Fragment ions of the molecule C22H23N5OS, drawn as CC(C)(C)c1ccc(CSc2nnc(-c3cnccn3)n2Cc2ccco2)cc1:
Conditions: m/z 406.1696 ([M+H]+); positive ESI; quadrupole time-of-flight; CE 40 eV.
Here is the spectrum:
```text
81.034 : 0.42
91.055 : 0.02
105.070 : 0.10
117.071 : 0.07
119.086 : 0.14
132.094 : 0.18
147.117 : 1.00
```
CCS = 196.9
